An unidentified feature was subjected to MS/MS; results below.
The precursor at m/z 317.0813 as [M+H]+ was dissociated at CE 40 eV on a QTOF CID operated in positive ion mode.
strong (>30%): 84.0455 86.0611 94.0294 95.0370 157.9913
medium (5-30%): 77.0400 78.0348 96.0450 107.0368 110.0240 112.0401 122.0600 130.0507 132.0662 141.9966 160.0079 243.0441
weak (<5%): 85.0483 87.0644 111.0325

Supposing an [M+H]+ ion, M works out to 317.0813 - 1.0073 = 316.0740 Da.
Taking C12H16N2O6S from the 75 candidates at 10 ppm (+3.5 ppm error, RDBE 6).
Fragment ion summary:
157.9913 C5H4NO3S+, loss of C7H13NO3
132.0662 C5H10NO3+, loss of C7H7NO3S
112.0401 C5H6NO2+, loss of C7H11NO4S
110.0240 C5H4NO2+, loss of C7H13NO4S
96.0450 C5H6NO+, loss of C7H11NO5S
95.0370 C5H5NO+, loss of C7H12NO5S
94.0294 C5H4NO+, loss of C7H13NO5S
86.0611 C4H8NO+, loss of C8H9NO5S
84.0455 C4H6NO+, loss of C8H11NO5S
Bond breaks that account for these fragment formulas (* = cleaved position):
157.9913 *Oc1ccc(S(*)(=O)=O)cn1
132.0662 *N1CCOC(C(=O)O)C1
112.0401 *C(=O)C1CN(*)CCO1
110.0240 *C(=O)C1CN(*)CCO1
This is 4-[(6-ethoxypyridin-3-yl)sulfonyl]morpholine-2-carboxylic acid (C12H16N2O6S): O=C(O)C1CN(S(=O)(=O)c2ccc(OCC)nc2)CCO1
